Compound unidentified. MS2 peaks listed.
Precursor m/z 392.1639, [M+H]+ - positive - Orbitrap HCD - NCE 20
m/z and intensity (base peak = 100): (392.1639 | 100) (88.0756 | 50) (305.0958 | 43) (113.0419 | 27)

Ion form [M+H]+; neutral M computed as 392.1639 - 1.0073 = 391.1566.
How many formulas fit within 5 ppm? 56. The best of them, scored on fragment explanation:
C19H25N3O4S +0.1 ppm, 100%
C17H27F2N3OS2 +0.7 ppm, 100%
C12H25N9O2S2 -1.6 ppm, 100%
C14H26ClN7O2S +2.3 ppm, 100%
C13H26N7O3PS +2.8 ppm, 100%
Tie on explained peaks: C19H25N3O4S vs C12H25N9O2S2. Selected C19H25N3O4S at +0.1 ppm, RDBE 9.
So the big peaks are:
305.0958 C15H17N2O3S+, loss of morpholine (C4H9NO)
113.0419 C6H9S+, loss of C13H17N3O4
88.0756 C4H10NO+, loss of C15H16N2O3S
Interpreted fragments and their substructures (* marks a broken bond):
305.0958 *C1(CNC(=O)Cn2c(=O)oc3ccccc32)CCSCC1
113.0419 *CC1(*)CCSCC1
88.0756 *N1CCOCC1
Identified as C1CN(C2(CNC(=O)Cn3c(=O)oc4ccccc43)CCSCC2)CCO1 (molecular formula C19H25N3O4S).
Exact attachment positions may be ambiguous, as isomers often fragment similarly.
